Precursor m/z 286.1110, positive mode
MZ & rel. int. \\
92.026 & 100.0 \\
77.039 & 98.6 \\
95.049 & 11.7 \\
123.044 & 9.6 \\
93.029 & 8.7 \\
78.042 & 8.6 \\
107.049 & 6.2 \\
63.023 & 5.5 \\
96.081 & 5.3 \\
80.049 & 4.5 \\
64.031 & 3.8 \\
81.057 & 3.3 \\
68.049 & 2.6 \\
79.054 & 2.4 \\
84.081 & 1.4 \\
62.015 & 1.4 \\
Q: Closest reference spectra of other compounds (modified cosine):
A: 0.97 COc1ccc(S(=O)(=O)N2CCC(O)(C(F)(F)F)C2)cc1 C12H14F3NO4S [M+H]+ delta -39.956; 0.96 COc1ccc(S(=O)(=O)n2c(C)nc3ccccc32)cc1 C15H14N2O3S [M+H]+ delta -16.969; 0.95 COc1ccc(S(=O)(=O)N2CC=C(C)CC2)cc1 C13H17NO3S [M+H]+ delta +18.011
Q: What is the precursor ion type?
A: [M+H]+
Q: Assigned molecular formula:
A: C13H19NO4S
Q: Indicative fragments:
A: 77.039 = phenyl
Q: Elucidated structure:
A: COc1ccc(S(=O)(=O)N2CC(C)C(CO)C2)cc1
Q: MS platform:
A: Bruker timsTOF Pro 2
Q: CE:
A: 60 eV
Q: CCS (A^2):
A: 159.8
